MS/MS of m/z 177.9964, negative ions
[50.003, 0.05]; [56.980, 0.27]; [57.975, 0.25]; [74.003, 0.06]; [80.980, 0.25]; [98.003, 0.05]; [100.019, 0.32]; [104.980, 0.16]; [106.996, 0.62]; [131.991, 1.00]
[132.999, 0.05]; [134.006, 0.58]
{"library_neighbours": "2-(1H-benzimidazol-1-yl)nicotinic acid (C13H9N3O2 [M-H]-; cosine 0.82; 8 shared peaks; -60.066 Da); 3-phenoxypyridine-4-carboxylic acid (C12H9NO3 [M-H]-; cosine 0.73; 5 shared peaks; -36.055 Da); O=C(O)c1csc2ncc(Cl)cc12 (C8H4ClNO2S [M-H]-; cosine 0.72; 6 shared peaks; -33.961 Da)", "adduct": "[M-H]-", "formula": "C8H5NO2S", "precursor_ion": "C8H4NO2S-", "fragments": "134.006 C7H4NS-, 132.999 C7H3NS-, 131.991 C7H2NS-", "groups": "carboxylic acid, benzene ring", "smiles": "O=C(O)c1ccc2cnsc2c1", "instrument": "Orbitrap ID-X", "collision_energy": "60% (normalized)"}
